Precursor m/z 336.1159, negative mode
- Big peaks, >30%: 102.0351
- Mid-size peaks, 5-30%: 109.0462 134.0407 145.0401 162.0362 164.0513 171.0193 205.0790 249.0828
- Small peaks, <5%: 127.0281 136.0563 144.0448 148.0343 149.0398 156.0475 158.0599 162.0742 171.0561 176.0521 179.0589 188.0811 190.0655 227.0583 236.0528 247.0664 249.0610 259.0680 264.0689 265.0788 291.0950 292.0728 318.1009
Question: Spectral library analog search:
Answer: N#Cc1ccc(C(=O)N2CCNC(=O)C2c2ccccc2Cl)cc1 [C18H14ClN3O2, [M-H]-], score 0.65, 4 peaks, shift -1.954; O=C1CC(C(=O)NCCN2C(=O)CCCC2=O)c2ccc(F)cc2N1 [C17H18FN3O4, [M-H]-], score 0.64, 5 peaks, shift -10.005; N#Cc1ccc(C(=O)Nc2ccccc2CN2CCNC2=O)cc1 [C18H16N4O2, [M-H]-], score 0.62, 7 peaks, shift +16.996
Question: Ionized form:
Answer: [M-H]-
Question: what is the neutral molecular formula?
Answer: C19H16FN3O2
Question: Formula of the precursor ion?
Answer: C19H15FN3O2-
Question: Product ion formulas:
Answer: 164.0513 C9H7FNO-; 134.0407 C8H5FN-; 102.0351 C7H4N-
Question: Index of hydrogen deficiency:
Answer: 13
Question: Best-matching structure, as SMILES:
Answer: Cc1cc(F)ccc1C1C(=O)NCCN1C(=O)c1cccc(C#N)c1
Question: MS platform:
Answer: Bruker timsTOF Pro 2
Question: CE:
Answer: 40 eV
Question: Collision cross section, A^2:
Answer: 172.3
